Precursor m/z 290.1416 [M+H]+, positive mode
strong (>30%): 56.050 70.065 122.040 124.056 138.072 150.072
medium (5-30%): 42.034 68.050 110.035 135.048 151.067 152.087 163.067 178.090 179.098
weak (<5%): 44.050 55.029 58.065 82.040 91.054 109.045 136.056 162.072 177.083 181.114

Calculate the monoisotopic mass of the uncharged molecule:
289.1339
Which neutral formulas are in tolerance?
C14H16FN5O (+1.5 ppm), C13H23NO4S (-1.6 ppm), C14H24FNS2 (+3.1 ppm), C13H21ClFN3O (-4.8 ppm); 9 CHNOPSFCl formulas within 5 ppm
From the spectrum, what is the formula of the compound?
C14H16FN5O
Putative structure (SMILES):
O=C(Cn1cncn1)N1CCN(c2ccccc2F)CC1
MS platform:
Orbitrap ID-X
Energy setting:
NCE 60%
